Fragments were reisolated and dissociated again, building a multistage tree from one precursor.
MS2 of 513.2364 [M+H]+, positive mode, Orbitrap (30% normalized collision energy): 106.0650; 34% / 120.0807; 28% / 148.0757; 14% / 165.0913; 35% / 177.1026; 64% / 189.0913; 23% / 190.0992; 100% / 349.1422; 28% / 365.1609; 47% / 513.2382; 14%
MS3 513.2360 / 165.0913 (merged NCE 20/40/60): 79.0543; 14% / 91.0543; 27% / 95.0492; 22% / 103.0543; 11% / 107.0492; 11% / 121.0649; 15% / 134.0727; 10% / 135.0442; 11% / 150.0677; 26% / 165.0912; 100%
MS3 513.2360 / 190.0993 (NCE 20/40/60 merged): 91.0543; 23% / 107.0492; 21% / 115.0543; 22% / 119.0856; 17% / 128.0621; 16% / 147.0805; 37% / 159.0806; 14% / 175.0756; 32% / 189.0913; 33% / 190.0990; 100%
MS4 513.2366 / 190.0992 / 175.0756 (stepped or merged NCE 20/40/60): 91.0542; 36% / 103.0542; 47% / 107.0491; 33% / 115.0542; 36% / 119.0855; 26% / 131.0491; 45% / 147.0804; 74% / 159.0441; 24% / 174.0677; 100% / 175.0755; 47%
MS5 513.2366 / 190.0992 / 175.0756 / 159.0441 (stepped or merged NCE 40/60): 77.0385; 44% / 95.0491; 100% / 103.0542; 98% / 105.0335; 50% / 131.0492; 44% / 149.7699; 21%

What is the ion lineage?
C29H32F3N2O3+, minus C19H19F3N2O gives C10H13O2+
C29H32F3N2O3+, minus C17H18F3N2O gives C12H14O2+, minus CH3 gives C11H11O2+, minus CH4 gives C10H7O2+
FORMULA: C29H31F3N2O3
SMILES: CNC(=O)C(c1ccccc1)N1CCc2cc(OC)c(OC)cc2C1CCc1ccc(C(F)(F)F)cc1
NAME: Almorexant
